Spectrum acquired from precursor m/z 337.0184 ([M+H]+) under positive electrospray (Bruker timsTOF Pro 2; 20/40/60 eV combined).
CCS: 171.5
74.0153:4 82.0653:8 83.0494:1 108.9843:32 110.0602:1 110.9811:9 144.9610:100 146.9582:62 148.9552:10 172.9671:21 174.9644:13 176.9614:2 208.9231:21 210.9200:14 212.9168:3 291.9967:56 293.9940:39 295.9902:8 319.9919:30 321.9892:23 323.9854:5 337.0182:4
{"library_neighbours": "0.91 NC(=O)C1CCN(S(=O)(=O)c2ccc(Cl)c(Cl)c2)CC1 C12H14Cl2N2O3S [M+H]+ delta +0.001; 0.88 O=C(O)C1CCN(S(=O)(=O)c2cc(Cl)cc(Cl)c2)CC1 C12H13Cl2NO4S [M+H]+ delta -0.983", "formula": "C12H14Cl2N2O3S", "fragments": "319.9919 C12H12Cl2NO3S+, 291.9967 C11H12Cl2NO2S+, 208.9231 C6H3Cl2O2S+, 144.9610 C6H3Cl2+, 108.9843 C6H2Cl+, 82.0653 C5H8N+, 74.0153 C6H2+", "neutral_losses": "H3N (ammonia) to 319.9919, CH3NO (formamide (or NH3 + CO)) to 291.9967", "smiles": "N1(S(=O)(=O)c2ccc(Cl)c(Cl)c2)CC(C)C(C(N)=O)C1"}
